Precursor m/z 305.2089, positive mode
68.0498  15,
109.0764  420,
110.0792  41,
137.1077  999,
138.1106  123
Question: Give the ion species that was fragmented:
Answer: [M+H]+
Question: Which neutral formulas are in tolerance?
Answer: C15H24N6O (+1.5 ppm), C14H29ClN4O (-4.5 ppm), C14H28N2O5 (+5.9 ppm), C19H28O3 (-7.3 ppm), C12H28N6OS (-9.6 ppm); 13 CHNOPSFCl formulas within 10 ppm
Question: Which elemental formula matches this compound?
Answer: C15H24N6O
Question: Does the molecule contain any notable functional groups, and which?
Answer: tertiary amine; morpholine; pyrazole
Question: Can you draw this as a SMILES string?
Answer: CCn1nc(C)c(CN2CCOC(c3nc(C)n[nH]3)C2)c1C
Question: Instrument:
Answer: Bruker timsTOF Pro 2
Question: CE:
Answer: 40 eV
Question: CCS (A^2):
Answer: 172.4
